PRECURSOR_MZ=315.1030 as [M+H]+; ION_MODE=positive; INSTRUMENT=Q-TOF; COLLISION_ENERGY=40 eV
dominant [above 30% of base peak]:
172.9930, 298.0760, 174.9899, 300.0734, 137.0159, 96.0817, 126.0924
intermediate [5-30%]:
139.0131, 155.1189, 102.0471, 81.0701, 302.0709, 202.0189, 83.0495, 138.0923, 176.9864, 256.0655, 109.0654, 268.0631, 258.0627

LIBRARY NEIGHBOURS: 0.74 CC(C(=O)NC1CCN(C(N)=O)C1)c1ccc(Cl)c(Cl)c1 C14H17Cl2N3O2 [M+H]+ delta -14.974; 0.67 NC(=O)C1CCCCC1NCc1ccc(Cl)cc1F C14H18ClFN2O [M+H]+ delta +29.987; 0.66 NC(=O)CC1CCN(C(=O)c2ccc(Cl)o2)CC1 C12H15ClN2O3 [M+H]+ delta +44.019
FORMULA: C15H20Cl2N2O
FRAGMENTS: 298.0760 C15H18Cl2NO+; 172.9930 C8H7Cl2+; 155.1189 C8H15N2O+; 137.0159 C8H6Cl+; 126.0924 C7H12NO+; 102.0471 C8H6+; 96.0817 C6H10N+; 81.0701 C6H9+
SMILES: O=C(N)CC1CCCN(CCc2cc(Cl)cc(Cl)c2)C1
